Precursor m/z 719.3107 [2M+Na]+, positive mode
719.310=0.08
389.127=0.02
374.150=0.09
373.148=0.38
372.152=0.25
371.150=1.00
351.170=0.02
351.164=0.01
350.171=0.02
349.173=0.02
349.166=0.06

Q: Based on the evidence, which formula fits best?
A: C19H25ClN2O2
Q: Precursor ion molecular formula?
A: C38H50Cl2N4NaO4+
Q: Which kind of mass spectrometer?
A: Bruker timsTOF Pro 2
Q: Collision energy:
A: 20 eV
Q: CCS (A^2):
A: 261.9
